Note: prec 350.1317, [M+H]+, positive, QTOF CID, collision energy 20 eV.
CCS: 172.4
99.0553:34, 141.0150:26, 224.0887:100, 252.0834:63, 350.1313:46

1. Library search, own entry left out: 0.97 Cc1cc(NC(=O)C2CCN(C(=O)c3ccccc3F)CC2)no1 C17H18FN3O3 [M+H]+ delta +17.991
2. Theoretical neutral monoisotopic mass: 349.1238
3. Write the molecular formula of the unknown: C17H17F2N3O3
4. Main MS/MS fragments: 252.0834 C13H12F2NO2+, 224.0887 C12H12F2NO+, 99.0553 C4H7N2O+
5. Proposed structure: Cc1cc(NC(=O)C2CCN(C(=O)c3c(F)cccc3F)CC2)no1
